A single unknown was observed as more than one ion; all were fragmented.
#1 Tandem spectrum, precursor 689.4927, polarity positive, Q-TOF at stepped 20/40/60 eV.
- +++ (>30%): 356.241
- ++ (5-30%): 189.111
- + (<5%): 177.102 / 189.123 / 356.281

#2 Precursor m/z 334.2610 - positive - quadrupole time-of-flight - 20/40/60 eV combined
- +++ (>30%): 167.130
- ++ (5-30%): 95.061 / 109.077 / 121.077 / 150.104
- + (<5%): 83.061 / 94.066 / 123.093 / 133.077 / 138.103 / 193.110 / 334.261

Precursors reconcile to 333.2517 from 689.4927 as [2M+Na]+, 333.2537 from 334.2610 as [M+H]+.
FORMULA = C18H31N5O
FRAGMENTS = from the [2M+Na]+ precursor, 356.241 C18H31N5NaO+; 189.111 C8H14N4Na+
SMILES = CCC1(C)CCC(NC(=O)N2CC(N)C(c3cn(C)cn3)C2)CC1
